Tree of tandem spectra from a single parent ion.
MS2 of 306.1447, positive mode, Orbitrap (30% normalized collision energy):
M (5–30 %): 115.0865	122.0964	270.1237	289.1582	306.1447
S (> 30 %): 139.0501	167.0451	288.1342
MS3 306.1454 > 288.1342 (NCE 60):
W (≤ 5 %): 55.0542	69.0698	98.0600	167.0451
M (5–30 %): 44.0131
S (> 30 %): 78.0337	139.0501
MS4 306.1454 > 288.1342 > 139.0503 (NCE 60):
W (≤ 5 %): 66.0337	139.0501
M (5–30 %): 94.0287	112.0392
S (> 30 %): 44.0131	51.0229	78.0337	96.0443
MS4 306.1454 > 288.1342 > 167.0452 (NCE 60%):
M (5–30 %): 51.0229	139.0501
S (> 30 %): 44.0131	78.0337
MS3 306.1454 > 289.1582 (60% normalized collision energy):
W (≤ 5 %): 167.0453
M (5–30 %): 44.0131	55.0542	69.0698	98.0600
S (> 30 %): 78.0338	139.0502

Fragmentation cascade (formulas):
C15H20N3O4+ -(H2O)-> C15H18N3O3+
ADDUCT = [M+H]+
FORMULA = C15H19N3O4
SMILES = NC(=O)c1ccc(C(=O)N2CCC(CCC(=O)O)CC2)nc1
